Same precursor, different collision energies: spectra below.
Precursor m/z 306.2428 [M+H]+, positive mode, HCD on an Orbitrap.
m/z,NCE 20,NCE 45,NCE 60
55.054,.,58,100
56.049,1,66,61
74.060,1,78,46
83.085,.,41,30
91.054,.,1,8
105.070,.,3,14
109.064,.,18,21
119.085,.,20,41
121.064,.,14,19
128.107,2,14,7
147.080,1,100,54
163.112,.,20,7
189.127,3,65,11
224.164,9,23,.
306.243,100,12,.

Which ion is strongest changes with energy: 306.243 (C19H32NO2+) at the low end, 55.054 (C4H7+) at the high end.
MolecularFormula: C19H31NO2
Tentative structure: Cc1ccc(C(C)C)c(OCC(O)CNC2CCCCC2)c1
